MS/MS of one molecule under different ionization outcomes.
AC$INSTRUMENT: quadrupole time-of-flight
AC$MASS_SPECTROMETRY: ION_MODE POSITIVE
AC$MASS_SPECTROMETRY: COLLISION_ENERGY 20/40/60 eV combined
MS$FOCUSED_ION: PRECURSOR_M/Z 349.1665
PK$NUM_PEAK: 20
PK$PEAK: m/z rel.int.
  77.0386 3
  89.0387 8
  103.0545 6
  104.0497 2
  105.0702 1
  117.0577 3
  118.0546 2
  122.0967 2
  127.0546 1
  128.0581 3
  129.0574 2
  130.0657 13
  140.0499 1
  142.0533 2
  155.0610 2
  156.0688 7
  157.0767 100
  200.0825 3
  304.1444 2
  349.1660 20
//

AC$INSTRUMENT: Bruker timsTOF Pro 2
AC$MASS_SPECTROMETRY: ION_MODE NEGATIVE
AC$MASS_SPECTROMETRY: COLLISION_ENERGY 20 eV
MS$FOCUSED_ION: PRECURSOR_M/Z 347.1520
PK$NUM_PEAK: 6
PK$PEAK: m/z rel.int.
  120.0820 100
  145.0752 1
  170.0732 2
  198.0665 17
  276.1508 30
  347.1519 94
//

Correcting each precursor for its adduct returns 348.1592 from 349.1665 as [M+H]+; 348.1593 from 347.1520 as [M-H]-.
Formula	C20H20N4O2
Fragments	from the [M+H]+ precursor, 157.0767 C10H9N2+, 156.0688 C10H8N2+, 130.0657 C9H8N+, 103.0545 C8H7+, 89.0387 C7H5+
Smiles	CCc1cccc(NC(=O)C(=O)NCc2cccc(-n3cccn3)c2)c1
